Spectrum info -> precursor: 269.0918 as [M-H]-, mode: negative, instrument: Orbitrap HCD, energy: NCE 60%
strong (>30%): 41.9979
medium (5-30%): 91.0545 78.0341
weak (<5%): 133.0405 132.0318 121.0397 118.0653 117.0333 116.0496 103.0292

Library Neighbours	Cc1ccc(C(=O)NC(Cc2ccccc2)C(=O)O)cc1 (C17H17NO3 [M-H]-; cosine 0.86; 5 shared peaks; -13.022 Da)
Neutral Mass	270.1004
Formula	C15H14N2O3
Diagnostic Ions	41.9979 = cyanate
Smiles	O=C(O)C(Cc1ccccc1)NC(=O)c1cccnc1
Name	3-phenyl-2-[(pyridin-3-yl)formamido]propanoic acid
